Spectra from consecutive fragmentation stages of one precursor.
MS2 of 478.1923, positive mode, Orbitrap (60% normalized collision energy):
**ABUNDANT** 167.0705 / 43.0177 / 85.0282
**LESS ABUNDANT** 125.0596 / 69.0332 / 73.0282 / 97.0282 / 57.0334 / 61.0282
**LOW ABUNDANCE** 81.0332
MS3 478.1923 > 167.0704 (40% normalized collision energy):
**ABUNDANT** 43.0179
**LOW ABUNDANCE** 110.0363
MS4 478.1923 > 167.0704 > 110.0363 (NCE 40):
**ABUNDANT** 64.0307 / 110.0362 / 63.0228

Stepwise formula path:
C20H32NO12+ -(C11H21NO9)-> C9H11O3+ -(C3H5O)-> C6H6O2+
Note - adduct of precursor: [M+NH4]+
Q: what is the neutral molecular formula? C20H28O12
Class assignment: Carbohydrates and carbohydrate conjugates
Deduced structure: C1(O)C(OCC2OC(Oc3ccc(C(C)=O)cc3OC)C(O)C(O)C2O)OCC(O)C1O
Putative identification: Neolloydosin
